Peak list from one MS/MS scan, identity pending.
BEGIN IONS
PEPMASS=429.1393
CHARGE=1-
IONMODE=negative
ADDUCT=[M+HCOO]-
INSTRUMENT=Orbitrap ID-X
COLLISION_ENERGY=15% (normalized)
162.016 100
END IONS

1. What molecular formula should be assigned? C17H19F3N4O3
2. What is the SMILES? CC1Cc2c(C(=O)NCCOc3ncccc3C(F)(F)F)n[nH]c2C(C)O1
